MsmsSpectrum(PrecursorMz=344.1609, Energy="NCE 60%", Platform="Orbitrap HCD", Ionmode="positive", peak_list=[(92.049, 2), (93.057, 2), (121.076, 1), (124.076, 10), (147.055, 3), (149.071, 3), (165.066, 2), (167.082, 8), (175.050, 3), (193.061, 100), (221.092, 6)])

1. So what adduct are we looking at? [M+H]+
2. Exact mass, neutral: 343.1532
3. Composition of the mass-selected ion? C18H22N3O4+
4. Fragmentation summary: 221.092 C11H13N2O3+, 193.061 C9H9N2O3+, 167.082 C8H11N2O2+, 147.055 C8H7N2O+, 124.076 C7H10NO+
5. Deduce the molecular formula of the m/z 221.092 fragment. C11H13N2O3+
6. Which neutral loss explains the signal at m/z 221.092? C7H9NO
7. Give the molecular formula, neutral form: C18H21N3O4
8. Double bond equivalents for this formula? 10
9. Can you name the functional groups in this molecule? ester; methoxy; urea; benzene ring; pyridine
10. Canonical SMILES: CCOC(=O)c1cc(NC(=O)Nc2cccc(OC)c2)c(C)nc1C
